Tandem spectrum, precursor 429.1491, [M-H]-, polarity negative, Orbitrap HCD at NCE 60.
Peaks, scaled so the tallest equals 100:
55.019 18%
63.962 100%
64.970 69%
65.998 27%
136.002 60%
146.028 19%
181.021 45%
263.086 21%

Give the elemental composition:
C22H26N2O5S
Identify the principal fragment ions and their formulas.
263.086 C13H15N2O2S-; 181.021 C8H7NO2S-; 146.028 C5H8NO2S-; 64.970 HO2S-; 63.962 O2S-
What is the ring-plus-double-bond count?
11
Q: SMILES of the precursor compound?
COc1ccc(C(=O)N2CCc3cc(S(=O)(=O)NC4CCCC4)ccc32)c(OC)c1
